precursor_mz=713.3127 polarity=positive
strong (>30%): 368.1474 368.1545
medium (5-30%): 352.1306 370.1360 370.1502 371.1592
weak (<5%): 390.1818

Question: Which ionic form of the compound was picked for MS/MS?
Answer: [2M+Na]+
Question: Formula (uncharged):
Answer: C17H23N5OS
Question: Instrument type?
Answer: Bruker timsTOF Pro 2
Question: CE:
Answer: 20 eV
Question: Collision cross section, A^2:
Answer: 261.1
